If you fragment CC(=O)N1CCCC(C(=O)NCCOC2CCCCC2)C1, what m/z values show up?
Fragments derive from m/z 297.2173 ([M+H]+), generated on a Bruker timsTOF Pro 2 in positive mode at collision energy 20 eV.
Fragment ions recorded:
215.140 <100> [C10H19N2O3+]
197.129 <69> [C10H17N2O2+]
297.218 <25> [C16H29N2O3+]
154.087 <17> [C8H12NO2+]
112.076 <4> [C6H10NO+]
172.098 <3>
CCS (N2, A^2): 173.5
